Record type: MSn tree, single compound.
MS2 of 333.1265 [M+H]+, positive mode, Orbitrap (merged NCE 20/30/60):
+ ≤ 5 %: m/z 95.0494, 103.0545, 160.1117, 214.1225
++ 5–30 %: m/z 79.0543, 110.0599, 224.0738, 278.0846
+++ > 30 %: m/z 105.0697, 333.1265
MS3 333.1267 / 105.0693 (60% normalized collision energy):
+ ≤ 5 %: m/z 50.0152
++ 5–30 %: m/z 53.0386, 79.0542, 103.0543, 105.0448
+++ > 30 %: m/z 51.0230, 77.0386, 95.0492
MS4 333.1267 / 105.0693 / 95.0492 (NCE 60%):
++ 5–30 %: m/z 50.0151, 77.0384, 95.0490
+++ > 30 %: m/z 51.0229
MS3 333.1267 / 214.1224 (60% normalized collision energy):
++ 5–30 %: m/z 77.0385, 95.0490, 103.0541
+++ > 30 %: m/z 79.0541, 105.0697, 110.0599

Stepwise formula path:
C17H21N2O3S+, minus C9H12N2O3S gives C8H9+
Which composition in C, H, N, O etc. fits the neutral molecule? C17H20N2O3S. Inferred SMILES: Cc1cc(OC2CN(S(=O)(=O)CCc3ccccc3)C2)ccn1.
